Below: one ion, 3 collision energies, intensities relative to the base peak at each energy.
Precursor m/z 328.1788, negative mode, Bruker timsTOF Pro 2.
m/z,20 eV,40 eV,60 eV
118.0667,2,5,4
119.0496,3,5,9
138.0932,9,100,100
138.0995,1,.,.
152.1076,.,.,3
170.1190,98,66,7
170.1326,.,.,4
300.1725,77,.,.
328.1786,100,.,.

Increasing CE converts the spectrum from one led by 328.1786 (C17H22N5O2-) to one led by 138.0932 (C8H12NO-).
State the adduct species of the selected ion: [M-H]-. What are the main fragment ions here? 170.1190 C9H16NO2-; 138.0932 C8H12NO-. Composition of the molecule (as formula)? C17H23N5O2. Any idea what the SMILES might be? COC1CCC(CC(=O)NCc2ccc(-c3nnn[nH]3)cc2)CC1.
